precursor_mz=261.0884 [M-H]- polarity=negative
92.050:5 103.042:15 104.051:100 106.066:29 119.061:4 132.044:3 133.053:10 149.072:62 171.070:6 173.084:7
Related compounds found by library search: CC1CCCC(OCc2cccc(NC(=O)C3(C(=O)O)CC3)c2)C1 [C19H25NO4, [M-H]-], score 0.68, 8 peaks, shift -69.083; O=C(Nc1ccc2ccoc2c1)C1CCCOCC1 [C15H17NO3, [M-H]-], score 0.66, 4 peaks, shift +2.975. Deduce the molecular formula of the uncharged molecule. C13H14N2O4. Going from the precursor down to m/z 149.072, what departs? C5H4O3. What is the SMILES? NC(=O)Cc1ccc(NC(=O)C2(C(=O)O)CC2)cc1. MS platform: Bruker timsTOF Pro 2. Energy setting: 60 eV. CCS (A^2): 165.7.
